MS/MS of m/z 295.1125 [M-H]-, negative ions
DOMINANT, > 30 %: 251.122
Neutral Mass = 296.1195
Candidate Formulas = C14H20N2O3S (+1.1 ppm), C12H22F2N2S2 (+1.8 ppm), C15H21O4P (+6.9 ppm), C14H23ClF2S (+7.0 ppm), C13H23Cl2FN2 (-8.3 ppm); 34 CHNOPSFCl formulas within 10 ppm
Formula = C14H20N2O3S
Precursor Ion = C14H19N2O3S-
Rdbe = 6
Name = 5-{[3-(dimethylamino)-2,2-dimethylcyclobutyl]carbamoyl}thiophene-2-carboxylic acid
Smiles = CN(C)C1CC(NC(=O)c2ccc(C(=O)O)s2)C1(C)C
Instrument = Bruker timsTOF Pro 2
Collision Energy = 20 eV
Ccs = 254.1
